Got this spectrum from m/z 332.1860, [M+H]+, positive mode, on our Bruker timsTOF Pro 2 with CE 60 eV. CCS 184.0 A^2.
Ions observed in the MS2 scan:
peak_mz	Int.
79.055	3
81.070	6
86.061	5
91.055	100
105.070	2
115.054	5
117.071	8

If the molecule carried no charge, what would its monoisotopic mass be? 331.1784. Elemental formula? C19H25NO4. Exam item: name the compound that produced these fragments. 2-[4-(4-phenylcyclohexanecarbonyl)morpholin-2-yl]acetic acid. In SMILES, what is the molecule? O=C(O)CC1CN(C(=O)C2CCC(c3ccccc3)CC2)CCO1.
